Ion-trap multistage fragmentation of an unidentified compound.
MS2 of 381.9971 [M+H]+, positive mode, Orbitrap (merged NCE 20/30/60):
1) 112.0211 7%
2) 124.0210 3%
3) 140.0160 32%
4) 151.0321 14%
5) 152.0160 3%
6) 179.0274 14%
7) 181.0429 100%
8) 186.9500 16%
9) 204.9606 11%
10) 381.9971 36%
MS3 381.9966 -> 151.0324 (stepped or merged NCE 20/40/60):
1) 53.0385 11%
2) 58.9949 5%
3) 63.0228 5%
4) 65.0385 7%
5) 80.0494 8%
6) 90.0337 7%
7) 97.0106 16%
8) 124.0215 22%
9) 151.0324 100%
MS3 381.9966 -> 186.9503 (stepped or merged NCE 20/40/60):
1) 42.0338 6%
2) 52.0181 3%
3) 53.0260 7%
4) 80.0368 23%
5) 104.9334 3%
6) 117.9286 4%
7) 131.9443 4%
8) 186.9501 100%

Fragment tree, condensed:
C13H13BrN5O2S+ -(C6H6BrN3O2)-> C7H7N2S+
C13H13BrN5O2S+ -(C8H9N3OS)-> C5H4BrN2O+
formula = C13H12BrN5O2S
smiles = Cc1cc2c(=O)n(NC(=O)c3nn(C)cc3Br)c(C)nc2s1
